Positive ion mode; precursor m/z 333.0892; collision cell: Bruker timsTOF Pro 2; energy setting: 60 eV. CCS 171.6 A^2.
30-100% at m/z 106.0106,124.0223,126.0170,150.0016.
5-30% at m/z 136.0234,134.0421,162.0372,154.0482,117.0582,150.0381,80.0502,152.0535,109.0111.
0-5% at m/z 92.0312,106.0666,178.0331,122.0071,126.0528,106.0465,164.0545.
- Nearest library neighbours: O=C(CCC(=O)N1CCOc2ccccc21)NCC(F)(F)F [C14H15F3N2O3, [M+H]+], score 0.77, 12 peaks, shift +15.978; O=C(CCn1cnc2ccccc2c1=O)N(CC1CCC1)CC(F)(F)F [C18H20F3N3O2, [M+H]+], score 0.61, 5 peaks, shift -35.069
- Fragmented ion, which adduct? [M+H]+
- Formula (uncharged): C14H15F3N2O2S
- Which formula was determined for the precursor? C14H16F3N2O2S+
- What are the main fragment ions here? 162.0372 C9H8NS+; 154.0482 C5H7F3NO+; 134.0421 C5H6F2NO+; 126.0170 C3H3F3NO+; 117.0582 C5H8FNO+; 109.0111 C6H5S+; 106.0106 C3H2F2NO+; 92.0312 C3H4F2N+
- Identify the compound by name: 4-(3,4-dihydro-2H-1,4-benzothiazin-4-yl)-4-oxo-N-(2,2,2-trifluoroethyl)butanamide
- Propose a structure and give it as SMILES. O=C(CCC(=O)N1CCSc2ccccc21)NCC(F)(F)F
